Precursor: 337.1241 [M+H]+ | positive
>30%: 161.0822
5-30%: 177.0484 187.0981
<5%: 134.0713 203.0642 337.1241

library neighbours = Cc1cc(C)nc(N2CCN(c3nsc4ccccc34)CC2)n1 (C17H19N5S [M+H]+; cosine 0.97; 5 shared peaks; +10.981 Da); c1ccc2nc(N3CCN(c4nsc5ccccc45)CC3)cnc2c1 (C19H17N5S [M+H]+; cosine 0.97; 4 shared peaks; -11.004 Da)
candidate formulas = C17H16N6S (+3.3 ppm), C9H17F5N6S (+3.8 ppm), C13H21F5O2S (-4.2 ppm); 36 CHNOPSFCl formulas within 5 ppm
formula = C17H16N6S
fragments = 203.0642 C11H11N2S+, 187.0981 C10H11N4+, 177.0484 C9H9N2S+, 161.0822 C8H9N4+
smiles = c1ccc2c(N3CCN(c4nccn5nccc45)CC3)nsc2c1
instrument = Orbitrap ID-X
collision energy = NCE 45
